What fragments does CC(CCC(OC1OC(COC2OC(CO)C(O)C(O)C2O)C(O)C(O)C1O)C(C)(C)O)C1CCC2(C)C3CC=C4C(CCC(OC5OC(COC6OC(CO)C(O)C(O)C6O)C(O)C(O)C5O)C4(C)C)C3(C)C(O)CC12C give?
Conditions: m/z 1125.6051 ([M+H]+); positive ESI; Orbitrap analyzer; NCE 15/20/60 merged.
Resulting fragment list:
{145.0494, 100%} [C6H9O4+]|{85.0282, 90%} [C4H5O2+]|{325.1138, 70%} [C12H21O10+]|{441.3742, 47%}|{423.3637, 41%}|{163.0603, 39%} [C6H11O5+]|{119.0854, 38%}|{95.0853, 37%}|{127.0390, 28%} [C6H7O3+]|{133.1009, 28%}|{109.1010, 27%}|{107.0853, 24%}|{145.1014, 24%}|{105.0696, 23%}|{121.1009, 21%}|{81.0699, 21%}
